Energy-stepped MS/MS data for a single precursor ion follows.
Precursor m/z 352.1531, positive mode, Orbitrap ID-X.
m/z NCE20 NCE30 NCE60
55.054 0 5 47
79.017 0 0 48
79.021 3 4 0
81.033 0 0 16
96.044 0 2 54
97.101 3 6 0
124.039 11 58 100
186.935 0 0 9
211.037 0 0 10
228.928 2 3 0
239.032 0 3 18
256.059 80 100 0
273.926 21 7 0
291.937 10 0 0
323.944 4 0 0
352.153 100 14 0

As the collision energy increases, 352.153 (C16H22F4NO3+) gives way to 124.039 (C6H6NO2+) as the dominant ion.
- which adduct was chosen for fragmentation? [M+H]+
- MS2 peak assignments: 256.059 C9H10F4NO3+; 211.037 C8H7F4O2+; 124.039 C6H6NO2+; 96.044 C5H6NO+; 81.033 C5H5O+; 79.017 C5H3O+; 55.054 C4H7+
- Formula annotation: C16H21F4NO3
- Molecular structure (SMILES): C1CCCCCC1NC(=O)c1ccc(COCC(F)(F)C(F)F)o1
